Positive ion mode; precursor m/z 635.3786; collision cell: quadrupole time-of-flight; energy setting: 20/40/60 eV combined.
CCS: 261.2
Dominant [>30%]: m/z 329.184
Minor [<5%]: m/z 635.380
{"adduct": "[2M+Na]+", "formula": "C17H26N2O3", "fragments": "329.184 C17H26N2NaO3+"}
